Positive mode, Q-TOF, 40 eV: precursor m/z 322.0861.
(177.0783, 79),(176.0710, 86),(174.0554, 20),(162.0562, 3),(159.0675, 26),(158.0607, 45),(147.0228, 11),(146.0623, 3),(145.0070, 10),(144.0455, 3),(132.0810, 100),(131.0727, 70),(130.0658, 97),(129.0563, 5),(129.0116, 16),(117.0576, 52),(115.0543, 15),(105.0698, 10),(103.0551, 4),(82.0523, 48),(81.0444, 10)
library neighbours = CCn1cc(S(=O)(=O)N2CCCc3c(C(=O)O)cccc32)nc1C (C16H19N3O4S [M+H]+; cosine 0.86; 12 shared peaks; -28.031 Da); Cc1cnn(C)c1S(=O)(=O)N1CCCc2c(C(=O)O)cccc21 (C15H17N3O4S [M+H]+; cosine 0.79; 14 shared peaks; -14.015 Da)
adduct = [M+H]+
neutral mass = 321.0783
candidate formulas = C9H18F3N3O2S2 (-1.3 ppm), C8H21Cl2N5O2S (-1.5 ppm), C14H15N3O4S (+1.5 ppm), C10H14F2N5O3P (-4.4 ppm); 71 CHNOPSFCl formulas within 10 ppm
formula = C14H15N3O4S
rdbe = 9
smiles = Cn1cc(S(=O)(=O)N2CCCc3c(C(=O)O)cccc32)cn1
